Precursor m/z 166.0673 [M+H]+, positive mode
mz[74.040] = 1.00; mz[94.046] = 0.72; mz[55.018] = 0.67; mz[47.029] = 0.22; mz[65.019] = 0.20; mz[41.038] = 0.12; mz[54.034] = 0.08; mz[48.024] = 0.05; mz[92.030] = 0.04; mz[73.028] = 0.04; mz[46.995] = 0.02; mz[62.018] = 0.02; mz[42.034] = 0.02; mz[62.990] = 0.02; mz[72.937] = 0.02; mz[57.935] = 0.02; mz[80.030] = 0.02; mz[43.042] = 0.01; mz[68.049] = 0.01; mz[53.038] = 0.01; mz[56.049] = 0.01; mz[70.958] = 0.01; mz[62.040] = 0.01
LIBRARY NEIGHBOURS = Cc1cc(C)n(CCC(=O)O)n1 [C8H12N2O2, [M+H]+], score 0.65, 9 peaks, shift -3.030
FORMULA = C6H9F2NO2
FRAGMENTS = 94.046 C3H6F2N+, 74.040 C3H5FN+, 55.018 C3H3O+
SMILES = C(F)(F)CN1CC(C(=O)O)C1
INSTRUMENT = Orbitrap ID-X
COLLISION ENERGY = 60% (normalized)
